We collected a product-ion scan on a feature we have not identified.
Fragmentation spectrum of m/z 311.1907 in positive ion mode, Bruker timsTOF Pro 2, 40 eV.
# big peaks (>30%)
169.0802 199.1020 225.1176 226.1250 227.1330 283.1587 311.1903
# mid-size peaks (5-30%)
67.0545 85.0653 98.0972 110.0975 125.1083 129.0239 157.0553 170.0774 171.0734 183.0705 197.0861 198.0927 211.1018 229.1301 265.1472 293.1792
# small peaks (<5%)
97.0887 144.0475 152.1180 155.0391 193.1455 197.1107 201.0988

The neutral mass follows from [M+H]+ as 311.1907 - 1.0073 = 310.1834 Da.
Searched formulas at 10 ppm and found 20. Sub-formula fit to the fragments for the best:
C15H26N4OS +2.2 ppm, 97%
C12H24F2N4O3 +5.7 ppm, 92%
C11H26N4O6 -5.8 ppm, 86%
C15H23FN4O2 +9.4 ppm, 85%
Selected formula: C15H26N4OS (error +2.2 ppm, RDBE 5).
The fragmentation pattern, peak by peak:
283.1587 C13H23N4OS+, loss of ethylene (C2H4)
227.1330 C10H19N4S+, loss of C5H8O
225.1176 C10H17N4S+, loss of C5H10O
211.1018 C9H15N4S+, loss of C6H12O
199.1020 C8H15N4S+, loss of C7H12O
183.0705 C7H11N4S+, loss of C8H16O
157.0553 C5H9N4S+, loss of C10H18O
98.0972 C6H12N+, loss of C9H15N3OS
85.0653 C5H9O+, loss of C10H18N4S
Annotation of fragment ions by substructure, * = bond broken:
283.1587 *Sc1nnc(N2CCC(C)CC2)n1CC1CCCO1
227.1330 *n1c(SCC)nnc1N1CCC(C)CC1
225.1176 *n1c(SCC)nnc1N1CCC(C)CC1
199.1020 *Sc1nnc(N2CCC(C)CC2)n1*
Answer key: 1-[5-(ethylsulfanyl)-4-[(oxolan-2-yl)methyl]-4H-1,2,4-triazol-3-yl]-4-methylpiperidine (C15H26N4OS); SMILES CCSc1nnc(N2CCC(C)CC2)n1CC1CCCO1
